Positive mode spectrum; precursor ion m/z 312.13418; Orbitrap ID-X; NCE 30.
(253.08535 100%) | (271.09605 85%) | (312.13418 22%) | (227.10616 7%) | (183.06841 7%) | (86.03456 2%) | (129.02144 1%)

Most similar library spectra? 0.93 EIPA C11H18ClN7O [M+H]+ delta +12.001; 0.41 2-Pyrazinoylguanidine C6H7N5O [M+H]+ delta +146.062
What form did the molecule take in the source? [M+H]+
Give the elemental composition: C12H18ClN7O
Assigned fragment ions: 253.08535 C11H14ClN4O+, 227.10616 C10H16ClN4+
Assigned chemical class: Organoheterocyclic compounds > Diazines > Pyrazines
Suggested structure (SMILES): NC(N)=NC(=O)c1nc(Cl)c(N2CCCCCC2)nc1N
Which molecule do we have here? n,n-hexamethyleneamiloride
